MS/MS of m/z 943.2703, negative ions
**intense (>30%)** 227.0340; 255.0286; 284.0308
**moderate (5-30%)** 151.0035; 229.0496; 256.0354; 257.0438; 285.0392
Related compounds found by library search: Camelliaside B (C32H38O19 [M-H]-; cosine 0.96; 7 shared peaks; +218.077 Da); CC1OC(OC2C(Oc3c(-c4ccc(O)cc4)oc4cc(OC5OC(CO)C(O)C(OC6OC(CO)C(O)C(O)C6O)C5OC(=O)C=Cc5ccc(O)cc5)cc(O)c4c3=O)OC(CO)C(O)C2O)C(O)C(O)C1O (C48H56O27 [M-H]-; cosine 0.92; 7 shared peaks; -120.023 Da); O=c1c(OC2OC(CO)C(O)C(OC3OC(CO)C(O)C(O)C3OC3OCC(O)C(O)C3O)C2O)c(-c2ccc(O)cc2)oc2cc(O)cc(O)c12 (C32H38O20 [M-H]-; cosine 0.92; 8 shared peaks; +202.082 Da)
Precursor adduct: [M-H]-
Neutral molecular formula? C41H52O25
Which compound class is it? Flavonoid glycosides
Structural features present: ester, phenol, alcohol, glycoside, benzene ring
Which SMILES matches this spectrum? C1(O)C(OC2C(Oc3c(-c4ccc(O)cc4)oc4cc(OC5OC(CO)C(O)C(O)C5O)cc(O)c4c3=O)OC(COC3OC(C)C(O)C(O)C3O)C(O)C2O)OC(C)C(OC(C)=O)C1O
MS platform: Orbitrap ID-X
Energy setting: 60% (normalized)
